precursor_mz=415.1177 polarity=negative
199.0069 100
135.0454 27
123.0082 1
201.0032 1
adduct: [M+HCOO]-
neutral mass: 370.1199
formula: C16H22N2O6S
precursor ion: C17H23N2O8S-
fragments: 199.0069 C8H7O4S-; 135.0454 C8H7O2-
smiles: CC(C)NC(=O)CNC(=O)CCS(=O)(=O)c1ccc2c(c1)OCCO2
name: 3-(2,3-dihydro-1,4-benzodioxine-6-sulfonyl)-N-{[(propan-2-yl)carbamoyl]methyl}propanamide
instrument: Bruker timsTOF Pro 2
collision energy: 40 eV
ccs: 189.3
